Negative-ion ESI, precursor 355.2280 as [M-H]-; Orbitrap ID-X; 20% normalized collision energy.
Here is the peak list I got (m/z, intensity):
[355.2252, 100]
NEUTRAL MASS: 356.2351
CANDIDATE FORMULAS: C14H34FN4O3P (+0.1 ppm), C23H32O3 (+0.4 ppm), C15H34ClFN4O2 (-0.4 ppm); 13 CHNOPSFCl formulas within 5 ppm
FORMULA: C23H32O3
RDBE: 8
